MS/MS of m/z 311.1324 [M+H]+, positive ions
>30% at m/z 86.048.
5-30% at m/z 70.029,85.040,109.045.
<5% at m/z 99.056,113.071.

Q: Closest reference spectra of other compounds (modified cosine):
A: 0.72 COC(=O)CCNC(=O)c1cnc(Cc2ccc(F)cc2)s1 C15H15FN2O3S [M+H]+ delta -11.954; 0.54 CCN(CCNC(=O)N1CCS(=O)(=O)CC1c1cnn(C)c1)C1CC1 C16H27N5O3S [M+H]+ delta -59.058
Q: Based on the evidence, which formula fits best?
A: C14H16F2N4O2
Q: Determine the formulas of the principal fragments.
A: 109.045 C7H6F+; 86.048 C3H6N2O+; 70.029 C3H4NO+
Q: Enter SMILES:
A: O=C(NCCOc1ccc(F)cc1F)NCCn1ccnc1
Q: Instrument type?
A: Bruker timsTOF Pro 2
Q: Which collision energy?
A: 60 eV
Q: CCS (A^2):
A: 165.8
